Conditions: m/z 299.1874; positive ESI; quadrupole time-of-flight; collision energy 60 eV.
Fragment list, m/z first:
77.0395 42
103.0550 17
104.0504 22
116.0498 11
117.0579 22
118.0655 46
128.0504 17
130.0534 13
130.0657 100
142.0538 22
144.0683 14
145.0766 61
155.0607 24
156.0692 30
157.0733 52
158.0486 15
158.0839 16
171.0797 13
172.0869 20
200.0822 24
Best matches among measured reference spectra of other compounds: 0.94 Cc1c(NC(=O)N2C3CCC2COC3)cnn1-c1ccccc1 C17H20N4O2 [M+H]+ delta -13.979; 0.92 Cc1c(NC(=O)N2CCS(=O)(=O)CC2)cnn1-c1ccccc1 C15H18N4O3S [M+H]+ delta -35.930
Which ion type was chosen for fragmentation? [M+H]+
Formulas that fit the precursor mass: C9H24ClFN8 (+1.6 ppm), C17H22N4O (+2.6 ppm), C10H19FN10 (+7.7 ppm), C14H28F2O2S (+7.8 ppm), C14H26N4OS (-8.7 ppm); 17 CHNOPSFCl formulas within 10 ppm
Candidate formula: C17H22N4O
Assign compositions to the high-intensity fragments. 156.0692 C10H8N2+, 145.0766 C9H9N2+, 77.0395 C6H5+
Proposed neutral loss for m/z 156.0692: C7H15N2O
Any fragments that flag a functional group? 77.0395 = phenyl
Identify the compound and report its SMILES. Cc1c(NC(=O)NCC2(C)CCC2)cnn1-c1ccccc1
